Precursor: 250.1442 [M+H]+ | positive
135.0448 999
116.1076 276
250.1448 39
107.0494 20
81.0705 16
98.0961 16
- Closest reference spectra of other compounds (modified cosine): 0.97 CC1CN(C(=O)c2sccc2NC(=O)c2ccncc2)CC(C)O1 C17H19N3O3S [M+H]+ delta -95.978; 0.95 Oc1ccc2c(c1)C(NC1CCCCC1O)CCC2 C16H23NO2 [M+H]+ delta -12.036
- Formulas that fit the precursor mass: C7H19N7OS (-1.0 ppm), C14H19NO3 (+1.7 ppm), C12H21F2NS (+2.6 ppm), C9H20ClN5O (+5.2 ppm), C12H16FN5 (-8.2 ppm); 8 CHNOPSFCl formulas within 10 ppm
- Give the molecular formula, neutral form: C14H19NO3
- m/z 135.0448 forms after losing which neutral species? C6H13NO
- Report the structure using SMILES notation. Cc1cc(O)ccc1C(=O)NC1CCCC1CO
- MS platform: Bruker timsTOF Pro 2
- Collision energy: 20 eV
- Collision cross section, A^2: 158.3
